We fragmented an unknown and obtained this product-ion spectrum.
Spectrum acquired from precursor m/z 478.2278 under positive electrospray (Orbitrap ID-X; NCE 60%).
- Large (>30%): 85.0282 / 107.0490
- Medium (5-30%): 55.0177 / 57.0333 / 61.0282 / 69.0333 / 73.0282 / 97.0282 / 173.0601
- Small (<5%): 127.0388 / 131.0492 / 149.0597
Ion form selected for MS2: [M+NH4]+
Neutral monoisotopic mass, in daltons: 460.1945
What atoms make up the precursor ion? C21H36NO11+
Which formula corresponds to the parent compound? C21H32O11
Which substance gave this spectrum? 6''-Arabinosylrhododendrin
Any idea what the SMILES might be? CC(CCc1ccc(O)cc1)OC1OC(COC2OC(CO)C(O)C2O)C(O)C(O)C1O
source_family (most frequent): Betulaceae
